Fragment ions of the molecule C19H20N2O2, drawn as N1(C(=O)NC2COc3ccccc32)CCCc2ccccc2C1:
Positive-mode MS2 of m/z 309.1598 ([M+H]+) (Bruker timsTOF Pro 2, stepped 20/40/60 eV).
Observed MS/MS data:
{"ions": {"77.039": 3, "87.056": 5, "91.055": 28, "103.054": 2, "105.070": 41, "119.050": 20, "131.086": 10, "148.113": 5, "191.118": 100}}
CCS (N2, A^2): 167.9
